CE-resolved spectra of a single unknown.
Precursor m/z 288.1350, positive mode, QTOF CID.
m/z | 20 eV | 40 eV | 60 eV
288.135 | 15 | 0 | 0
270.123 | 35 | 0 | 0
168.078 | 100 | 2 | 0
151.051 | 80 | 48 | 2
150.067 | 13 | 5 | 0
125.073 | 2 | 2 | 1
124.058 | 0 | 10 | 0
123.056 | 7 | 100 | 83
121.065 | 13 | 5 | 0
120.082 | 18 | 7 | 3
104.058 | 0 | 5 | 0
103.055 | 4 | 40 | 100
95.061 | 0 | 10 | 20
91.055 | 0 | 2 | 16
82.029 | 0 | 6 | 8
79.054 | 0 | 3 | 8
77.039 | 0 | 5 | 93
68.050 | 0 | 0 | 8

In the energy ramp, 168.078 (C7H10N3O2+) starts as the base peak and 103.055 (C8H7+) ends as it.
ADDUCT: [M+H]+
FRAGMENTS: 270.123 C15H16N3O2+, 168.078 C7H10N3O2+, 151.051 C7H7N2O2+, 150.067 C7H8N3O+, 123.056 C6H7N2O+, 121.065 C8H9O+, 120.082 C8H10N+, 103.055 C8H7+
FORMULA: C15H17N3O3
SMILES: Cc1nc(C(=O)NC(CO)c2ccccc2)c(=O)[nH]c1C
